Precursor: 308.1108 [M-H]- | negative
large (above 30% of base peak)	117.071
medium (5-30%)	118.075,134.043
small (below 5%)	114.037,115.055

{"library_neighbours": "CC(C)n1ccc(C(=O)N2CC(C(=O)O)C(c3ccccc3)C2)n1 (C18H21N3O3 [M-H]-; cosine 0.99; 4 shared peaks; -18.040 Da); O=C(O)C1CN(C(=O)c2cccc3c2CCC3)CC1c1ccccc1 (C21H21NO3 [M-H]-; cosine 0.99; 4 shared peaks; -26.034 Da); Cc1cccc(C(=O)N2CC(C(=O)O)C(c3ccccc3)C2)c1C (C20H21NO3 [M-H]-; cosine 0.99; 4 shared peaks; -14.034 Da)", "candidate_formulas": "C16H17F2NO3 (+1.4 ppm), C19H16FNO2 (+5.1 ppm), C9H20N5O5P (-6.9 ppm), C11H20FN3O4S (+7.2 ppm); 32 CHNOPSFCl formulas within 10 ppm", "formula": "C16H17F2NO3", "smiles": "O=C(O)C1CN(C(=O)C2(C(F)F)CC2)CC1c1ccccc1", "instrument": "Bruker timsTOF Pro 2", "collision_energy": "40 eV", "ccs": "171.4"}
